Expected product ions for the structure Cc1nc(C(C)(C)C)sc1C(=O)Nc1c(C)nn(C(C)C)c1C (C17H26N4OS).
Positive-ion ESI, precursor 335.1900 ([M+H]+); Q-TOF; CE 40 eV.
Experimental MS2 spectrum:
[
98.0061;9 [C4H4NS+]
110.0716;17 [C5H8N3+]
138.0668;12 [C6H8N3O+]
141.0612;10 [C7H11NS+]
154.0691;19 [C8H12NS+]
156.0848;50 [C8H14NS+]
182.0641;100 [C9H12NOS+]
293.1434;46 [C14H21N4OS+]
]
Ion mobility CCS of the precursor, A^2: 195.7
